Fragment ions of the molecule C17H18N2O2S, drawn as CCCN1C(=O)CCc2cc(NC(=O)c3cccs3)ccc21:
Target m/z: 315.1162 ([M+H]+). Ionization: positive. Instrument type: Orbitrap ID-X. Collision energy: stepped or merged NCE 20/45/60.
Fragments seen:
tall (> 30 %): 315.1162 [C17H19N2O2S+]	110.9898 [C5H3OS+]	273.0695 [C14H13N2O2S+]
medium (5–30 %): 161.0710 [C9H9N2O+]
short (≤ 5 %): 203.1178 [C12H15N2O+]	160.0631 [C9H8N2O+]	255.0587 [C14H11N2OS+]	146.0600 [C9H8NO+]	133.0761 [C8H9N2+]	189.0660 [C10H9N2O2+]
